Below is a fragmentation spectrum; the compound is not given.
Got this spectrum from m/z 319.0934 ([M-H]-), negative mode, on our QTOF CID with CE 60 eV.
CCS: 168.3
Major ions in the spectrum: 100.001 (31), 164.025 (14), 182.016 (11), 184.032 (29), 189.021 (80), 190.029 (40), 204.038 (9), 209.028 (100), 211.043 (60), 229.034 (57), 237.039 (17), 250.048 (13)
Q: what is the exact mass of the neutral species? 320.0997
Calculated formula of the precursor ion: C14H10F3N6-
Formula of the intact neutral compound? C14H11F3N6
Anyone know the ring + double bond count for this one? 11
Which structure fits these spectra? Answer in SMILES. Cn1cc(Nc2cc(C(F)(F)F)nc(-c3ccncc3)n2)cn1
